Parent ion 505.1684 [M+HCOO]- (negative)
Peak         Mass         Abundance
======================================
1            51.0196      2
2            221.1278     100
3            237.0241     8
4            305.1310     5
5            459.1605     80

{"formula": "C23H29ClN4O2S", "neutral_losses": "CH2O2 (formic acid from the adduct) to 459.1605", "smiles": "Cc1ncc(Cl)cc1NCc1ccc(C(=O)NC(CC2CCCC2)C(=O)NC2CC2)s1", "instrument": "Orbitrap ID-X", "collision_energy": "NCE 20%"}
